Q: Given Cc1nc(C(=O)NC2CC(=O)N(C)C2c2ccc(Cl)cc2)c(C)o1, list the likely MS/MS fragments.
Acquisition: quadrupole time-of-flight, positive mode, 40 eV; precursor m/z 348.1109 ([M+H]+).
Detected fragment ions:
30-100%: 124.0396	208.0527
5-30%: 82.0295	96.0448	115.0548	116.0628	151.0315	163.0507	173.0842	180.0580	275.0590
0-5%: 125.0158	135.0554	144.0808	145.0887	149.0159
CCS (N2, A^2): 188.0
